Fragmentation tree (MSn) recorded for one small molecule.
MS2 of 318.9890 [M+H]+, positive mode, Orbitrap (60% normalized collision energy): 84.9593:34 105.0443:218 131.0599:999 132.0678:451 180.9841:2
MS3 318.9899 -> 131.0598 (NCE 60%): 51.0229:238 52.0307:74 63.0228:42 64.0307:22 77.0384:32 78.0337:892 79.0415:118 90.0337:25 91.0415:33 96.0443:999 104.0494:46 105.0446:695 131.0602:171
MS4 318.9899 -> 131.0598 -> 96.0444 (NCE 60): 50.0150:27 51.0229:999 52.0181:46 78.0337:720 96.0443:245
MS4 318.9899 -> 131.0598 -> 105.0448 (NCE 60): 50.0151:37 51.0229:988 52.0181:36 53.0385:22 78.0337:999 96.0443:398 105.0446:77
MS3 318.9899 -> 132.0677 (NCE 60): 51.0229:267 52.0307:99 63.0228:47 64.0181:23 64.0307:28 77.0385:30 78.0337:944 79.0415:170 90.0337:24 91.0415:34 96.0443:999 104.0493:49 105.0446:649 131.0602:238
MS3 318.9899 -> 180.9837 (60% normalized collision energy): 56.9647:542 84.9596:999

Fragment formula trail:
C14H12BrN2S+ -(C6H5BrS)-> C8H7N2+ -(C2H2)-> C6H5N2+
C14H12BrN2S+ -(C6H4BrS)-> C8H8N2+
Q: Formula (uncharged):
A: C14H11BrN2S
Q: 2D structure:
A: Brc1ccc(SCc2cn3ccccc3n2)cc1
